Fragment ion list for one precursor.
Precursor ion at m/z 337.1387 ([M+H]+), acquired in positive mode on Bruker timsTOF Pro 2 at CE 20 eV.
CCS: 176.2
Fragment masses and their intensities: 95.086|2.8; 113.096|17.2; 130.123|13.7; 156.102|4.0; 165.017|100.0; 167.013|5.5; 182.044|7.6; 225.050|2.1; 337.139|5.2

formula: C17H21FN2O2S
smiles: CC(NC(=O)NCc1cc2cc(F)ccc2s1)C1CCOCC1
